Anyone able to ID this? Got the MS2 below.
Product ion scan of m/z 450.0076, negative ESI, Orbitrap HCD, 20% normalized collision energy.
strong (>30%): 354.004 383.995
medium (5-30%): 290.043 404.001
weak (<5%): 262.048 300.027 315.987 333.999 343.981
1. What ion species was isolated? [M+HCOO]-
2. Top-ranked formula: C16H8F5NO4S
3. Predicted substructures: alcohol, nitrile, benzene ring, aryl fluoride
4. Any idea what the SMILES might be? N#Cc1cc(F)cc(Oc2ccc3c(c2C(F)F)C(O)C(F)(F)S3(=O)=O)c1
5. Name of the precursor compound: HIF-2alpha-IN-1
